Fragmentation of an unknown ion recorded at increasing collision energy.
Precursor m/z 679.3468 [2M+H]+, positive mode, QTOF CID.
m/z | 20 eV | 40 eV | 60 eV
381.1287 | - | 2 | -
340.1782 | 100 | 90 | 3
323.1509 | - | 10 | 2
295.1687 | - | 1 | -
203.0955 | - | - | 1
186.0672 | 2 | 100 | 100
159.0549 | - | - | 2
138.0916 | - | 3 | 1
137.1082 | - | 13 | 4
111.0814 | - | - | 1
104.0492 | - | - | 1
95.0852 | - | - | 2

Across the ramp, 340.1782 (C18H22N5O2+) is the base peak at the low end and 186.0672 (C10H8N3O+) at the high end.
FRAGMENTS	340.1782 C18H22N5O2+, 323.1509 C18H19N4O2+, 186.0672 C10H8N3O+, 137.1082 C8H13N2+
FORMULA	C18H21N5O2
SMILES	c1cc(-n2cncn2)cc(C)c1C(=O)NC1CCC(=O)NC1C1CC1
